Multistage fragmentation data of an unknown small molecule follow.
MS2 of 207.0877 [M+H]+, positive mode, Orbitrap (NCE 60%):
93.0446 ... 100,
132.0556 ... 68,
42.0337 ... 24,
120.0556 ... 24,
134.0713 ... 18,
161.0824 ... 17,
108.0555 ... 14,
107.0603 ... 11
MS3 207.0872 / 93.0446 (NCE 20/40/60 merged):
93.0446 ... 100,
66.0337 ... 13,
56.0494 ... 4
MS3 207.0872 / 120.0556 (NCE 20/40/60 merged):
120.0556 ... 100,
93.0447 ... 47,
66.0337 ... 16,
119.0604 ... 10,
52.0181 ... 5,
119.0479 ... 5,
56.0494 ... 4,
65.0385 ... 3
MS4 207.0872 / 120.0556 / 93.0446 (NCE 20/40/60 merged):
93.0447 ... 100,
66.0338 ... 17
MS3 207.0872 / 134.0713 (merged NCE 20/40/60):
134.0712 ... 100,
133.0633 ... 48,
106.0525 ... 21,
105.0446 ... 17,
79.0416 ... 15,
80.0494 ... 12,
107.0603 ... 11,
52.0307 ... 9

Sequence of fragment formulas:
C9H11N4O2+, minus C4H6N2O2 gives C5H5N2+
{"formula": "C9H10N4O2", "smiles": "Cn1cc(-c2ccn(CC(=O)O)n2)cn1"}
